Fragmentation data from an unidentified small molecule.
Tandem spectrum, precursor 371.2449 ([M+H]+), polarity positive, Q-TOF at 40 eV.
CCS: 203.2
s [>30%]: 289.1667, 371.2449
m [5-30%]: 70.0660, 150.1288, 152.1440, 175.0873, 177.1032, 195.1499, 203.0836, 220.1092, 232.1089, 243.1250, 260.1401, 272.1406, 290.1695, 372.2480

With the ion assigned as [M+H]+, the free molecule has mass 371.2449 - 1.0073 = 370.2376.
Formula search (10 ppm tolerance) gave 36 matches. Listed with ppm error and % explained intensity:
C21H30N4O2 +2.0 ppm, 84%
C16H31ClN8 +4.3 ppm, 80%
C14H27FN10O +6.2 ppm, 72%
Of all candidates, C21H30N4O2 explains the product ions best (+2.0 ppm, RDBE 9).
Interpretation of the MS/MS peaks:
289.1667 C15H21N4O2+, loss of C6H10
272.1406 C15H18N3O2+, loss of C6H13N
260.1401 C14H18N3O2+, loss of C7H13N
243.1250 C13H15N4O+, loss of C8H16O
232.1089 C12H14N3O2+, loss of C9H17N
195.1499 C11H19N2O+, loss of C10H12N2O
177.1032 C10H13N2O+, loss of C11H18N2O
175.0873 C10H11N2O+, loss of C11H20N2O
152.1440 C10H18N+, loss of C11H13N3O2
Substructures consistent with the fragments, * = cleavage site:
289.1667 *N1CCC(NC(=O)c2cccc(C(=O)N3CCCC3)n2)C1
272.1406 *CCC(C*)NC(=O)c1cccc(C(=O)N2CCCC2)n1
195.1499 *C(=O)NC1CCN(CC2CCCC2)C1
177.1032 *c1cccc(C(=O)N2CCCC2)n1
Solution: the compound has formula C21H30N4O2 and SMILES O=C(NC1CCN(CC2CCCC2)C1)c1cccc(C(=O)N2CCCC2)n1.
